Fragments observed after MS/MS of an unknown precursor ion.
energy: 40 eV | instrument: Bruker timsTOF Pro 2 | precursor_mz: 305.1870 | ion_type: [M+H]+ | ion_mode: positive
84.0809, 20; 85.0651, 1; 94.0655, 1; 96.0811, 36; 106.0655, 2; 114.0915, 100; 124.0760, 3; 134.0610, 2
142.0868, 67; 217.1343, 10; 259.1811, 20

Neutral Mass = 304.1787
Formula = C17H24N2O3
Smiles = CC(C)N(C(=O)CN1CCCC1(C)C(=O)O)c1ccccc1
